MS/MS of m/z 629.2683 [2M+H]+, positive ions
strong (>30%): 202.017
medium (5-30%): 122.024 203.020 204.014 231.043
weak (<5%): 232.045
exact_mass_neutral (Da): 314.1300
Proposed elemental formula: C14H22N2O4S
Major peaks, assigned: 231.043 C8H11N2O4S+, 202.017 C7H8NO4S+, 122.024 C6H4NO2+
Resolved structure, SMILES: CC1(C)CN(C(=O)c2ccc(CNS(C)(=O)=O)o2)C1(C)C
Which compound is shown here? N-{[5-(2,2,3,3-tetramethylazetidine-1-carbonyl)furan-2-yl]methyl}methanesulfonamide
Which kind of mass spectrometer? Bruker timsTOF Pro 2
CE: 60 eV
Collision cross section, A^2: 237.6
